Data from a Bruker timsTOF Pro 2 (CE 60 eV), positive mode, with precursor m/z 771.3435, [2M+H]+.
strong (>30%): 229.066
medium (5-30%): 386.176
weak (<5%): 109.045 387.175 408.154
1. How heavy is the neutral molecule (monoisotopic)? 385.1689
2. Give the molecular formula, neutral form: C22H24FNO4
3. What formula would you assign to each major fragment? 386.176 C22H25FNO4+, 229.066 C14H10FO2+, 109.045 C7H6F+
4. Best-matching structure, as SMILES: CCOC(=O)C1CCN(C(=O)c2cccc(OCc3ccc(F)cc3)c2)CC1
